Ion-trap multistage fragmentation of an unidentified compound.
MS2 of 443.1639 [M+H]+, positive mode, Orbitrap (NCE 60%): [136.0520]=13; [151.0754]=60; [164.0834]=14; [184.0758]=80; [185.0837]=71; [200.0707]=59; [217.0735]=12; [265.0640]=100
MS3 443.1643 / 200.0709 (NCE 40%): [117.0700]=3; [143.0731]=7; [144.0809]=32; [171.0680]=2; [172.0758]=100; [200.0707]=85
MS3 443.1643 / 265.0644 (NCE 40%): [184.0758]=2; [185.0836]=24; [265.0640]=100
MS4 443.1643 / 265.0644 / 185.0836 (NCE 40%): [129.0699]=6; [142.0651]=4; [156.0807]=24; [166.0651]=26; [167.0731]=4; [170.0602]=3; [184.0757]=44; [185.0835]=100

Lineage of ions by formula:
C23H27N2O5S+, minus C11H14O2 gives C12H13N2O3S+, minus H2NO2S gives C12H11NO+
Formula	C23H26N2O5S
Smiles	COc1ccc(CC(C)NS(=O)(=O)c2cc3c4c(c2)c(C)cc(=O)n4CC3)cc1OC
